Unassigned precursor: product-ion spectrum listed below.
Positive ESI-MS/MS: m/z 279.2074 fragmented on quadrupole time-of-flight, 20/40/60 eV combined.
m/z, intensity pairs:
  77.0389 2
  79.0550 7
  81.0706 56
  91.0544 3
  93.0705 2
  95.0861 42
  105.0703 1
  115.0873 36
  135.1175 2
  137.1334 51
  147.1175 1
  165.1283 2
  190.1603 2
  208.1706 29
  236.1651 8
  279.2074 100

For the [M+H]+ case the neutral comes to 279.2074 - 1.0073 = 278.2001 Da.
Accurate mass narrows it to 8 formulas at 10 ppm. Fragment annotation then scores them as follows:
C9H26N8S 0.0 ppm, 40%
C13H27FN2O3 -1.6 ppm, 15%
C16H26N2O2 +2.5 ppm, 100%
C9H23FN8O +8.0 ppm, 73%
Alternative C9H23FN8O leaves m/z 137.1334 unexplained; C16H26N2O2 annotates it as C10H17+.
The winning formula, C16H26N2O2, shows a +2.5 ppm deviation and RDBE 5.
Interpretation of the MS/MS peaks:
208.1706 C13H22NO+, loss of C3H5NO
137.1334 C10H17+, loss of C6H10N2O2
115.0873 C5H11N2O+, loss of C11H16O
95.0861 C7H11+, loss of C9H16N2O2
81.0706 C6H9+, loss of C10H18N2O2
Observed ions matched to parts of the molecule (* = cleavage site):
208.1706 *C(C)N(*)C(=O)C1CCC2CCCCC2C1
137.1334 *C1CCC2CCCCC2C1
115.0873 *N1CN(C)C(=O)C1C
81.0706 *C1CCCCC1*
Answer: C16H26N2O2, C1CCC2CCC(C(=O)N3CN(C)C(=O)C3C)CC2C1
